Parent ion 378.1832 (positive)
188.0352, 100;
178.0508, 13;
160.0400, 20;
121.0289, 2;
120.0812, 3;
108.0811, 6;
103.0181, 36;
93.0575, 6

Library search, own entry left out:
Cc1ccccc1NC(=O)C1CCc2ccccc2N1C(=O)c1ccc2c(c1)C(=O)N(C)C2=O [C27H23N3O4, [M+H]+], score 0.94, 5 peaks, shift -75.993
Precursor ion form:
[M+H]+
What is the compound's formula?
C22H23N3O3
Key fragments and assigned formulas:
188.0352 C10H6NO3+; 160.0400 C9H6NO2+; 108.0811 C7H10N+; 103.0181 C7H3O+; 93.0575 C6H7N+
Putative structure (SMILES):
C1(N(C)c2ccccc2)CCN(C(=O)c2ccc3c(c2)C(=O)N(C)C3=O)CC1
MS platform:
Orbitrap ID-X
Collision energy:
NCE 60
